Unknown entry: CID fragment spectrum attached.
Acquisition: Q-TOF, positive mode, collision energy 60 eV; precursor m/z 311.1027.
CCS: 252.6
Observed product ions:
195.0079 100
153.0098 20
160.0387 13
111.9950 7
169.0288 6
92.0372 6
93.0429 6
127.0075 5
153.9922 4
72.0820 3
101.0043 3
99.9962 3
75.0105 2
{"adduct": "[M+H]+", "neutral_mass": "310.0945", "fragments": "195.0079 C7H4ClN4O+, 93.0429 C5H5N2+, 92.0372 C5H4N2+, 72.0820 C4H10N+", "diagnostic_ions": "72.0820 = valine immonium", "formula": "C12H15ClN6O2", "rdbe": "8", "name": "(2R)-2-[({7-chloro-[1,2,4]triazolo[1,5-a]pyridin-2-yl}carbamoyl)amino]-3-methylbutanamide", "smiles": "CC(C)C(NC(=O)Nc1nc2cc(Cl)ccn2n1)C(N)=O"}
